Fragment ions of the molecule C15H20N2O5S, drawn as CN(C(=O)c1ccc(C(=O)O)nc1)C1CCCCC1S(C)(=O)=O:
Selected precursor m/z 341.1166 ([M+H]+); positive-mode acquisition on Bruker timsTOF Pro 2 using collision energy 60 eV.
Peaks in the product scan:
Major: m/z 81.071 [C6H9+], 81.002 [CH5O2S+]
Moderate: m/z 79.055 [C6H7+], 78.035 [C5H4N+]
Minor: m/z 77.039, 106.029 [C6H4NO+], 122.024 [C6H4NO2+], 94.029 [C5H4NO+], 187.125 [C12H15N2+], 105.022 [C6H3NO+]
